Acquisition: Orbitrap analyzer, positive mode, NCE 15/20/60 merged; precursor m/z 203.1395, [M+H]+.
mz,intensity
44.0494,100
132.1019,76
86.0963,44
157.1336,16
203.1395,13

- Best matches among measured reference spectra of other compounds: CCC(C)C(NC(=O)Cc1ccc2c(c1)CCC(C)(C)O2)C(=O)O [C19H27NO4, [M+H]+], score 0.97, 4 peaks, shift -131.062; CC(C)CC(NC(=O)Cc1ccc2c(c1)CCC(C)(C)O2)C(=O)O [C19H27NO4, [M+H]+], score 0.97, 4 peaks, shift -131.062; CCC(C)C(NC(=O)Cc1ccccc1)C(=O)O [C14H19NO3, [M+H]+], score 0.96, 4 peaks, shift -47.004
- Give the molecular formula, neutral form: C9H18N2O3
- Major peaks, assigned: 157.1336 C8H17N2O+; 132.1019 C6H14NO2+; 86.0963 C5H12N+; 44.0494 C2H6N+
- What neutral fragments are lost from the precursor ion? CH2O2 (formic acid (or H2O + CO)) to 157.1336
- Any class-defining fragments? 86.0963 = leucine/isoleucine immonium
- What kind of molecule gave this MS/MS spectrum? Amino acids, peptides, and analogues
- Structural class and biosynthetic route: Amino acids and Peptides; Small peptides
- Structure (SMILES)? CC(C)CC(NC(=O)C(C)N)C(=O)O
- Proposed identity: l-alanyl-l-leucine
